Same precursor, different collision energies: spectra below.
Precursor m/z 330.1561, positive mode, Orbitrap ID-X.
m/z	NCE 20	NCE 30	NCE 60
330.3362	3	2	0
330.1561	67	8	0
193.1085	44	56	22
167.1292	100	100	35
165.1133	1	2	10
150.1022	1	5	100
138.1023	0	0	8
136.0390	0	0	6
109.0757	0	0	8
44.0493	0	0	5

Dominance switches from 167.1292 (C8H15N4+) to 150.1022 (C8H12N3+) across the collision energy range.
{"adduct": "[M+H]+", "fragments": "193.1085 C9H13N4O+, 167.1292 C8H15N4+, 150.1022 C8H12N3+", "formula": "C16H19N5O3", "smiles": "Cc1cc(CNC(=O)Nc2ccc3c(c2)OCO3)nc(N(C)C)n1"}
